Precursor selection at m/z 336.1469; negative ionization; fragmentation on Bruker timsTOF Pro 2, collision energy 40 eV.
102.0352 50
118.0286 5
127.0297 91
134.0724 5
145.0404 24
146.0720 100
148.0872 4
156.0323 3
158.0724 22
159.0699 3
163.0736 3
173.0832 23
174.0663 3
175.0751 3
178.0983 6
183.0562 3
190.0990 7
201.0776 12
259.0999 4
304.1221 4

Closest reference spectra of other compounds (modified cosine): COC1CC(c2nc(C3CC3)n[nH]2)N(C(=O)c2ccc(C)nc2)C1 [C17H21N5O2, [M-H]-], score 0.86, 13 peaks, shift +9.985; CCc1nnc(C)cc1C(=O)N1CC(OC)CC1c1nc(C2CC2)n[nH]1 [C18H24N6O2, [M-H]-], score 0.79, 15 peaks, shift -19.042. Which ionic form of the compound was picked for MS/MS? [M-H]-. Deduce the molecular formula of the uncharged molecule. C18H19N5O2. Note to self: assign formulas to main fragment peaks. 146.0720 C8H8N3-, 127.0297 C8H3N2-, 102.0352 C7H4N-. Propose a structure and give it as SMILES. COC1CC(c2nc(C3CC3)n[nH]2)N(C(=O)c2ccc(C#N)cc2)C1.
